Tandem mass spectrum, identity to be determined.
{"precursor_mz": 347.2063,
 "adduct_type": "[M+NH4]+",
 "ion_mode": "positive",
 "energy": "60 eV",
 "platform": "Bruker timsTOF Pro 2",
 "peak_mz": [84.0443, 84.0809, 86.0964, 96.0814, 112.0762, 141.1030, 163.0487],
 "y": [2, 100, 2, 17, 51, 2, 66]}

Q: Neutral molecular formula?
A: C18H23N3O3
Q: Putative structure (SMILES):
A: O=C(CN1CCOCC1)N1c2ccccc2NC(=O)C12CCCC2
Q: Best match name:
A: 1'-[2-(morpholin-4-yl)acetyl]-3',4'-dihydro-1'H-spiro[cyclopentane-1,2'-quinoxalin]-3'-one
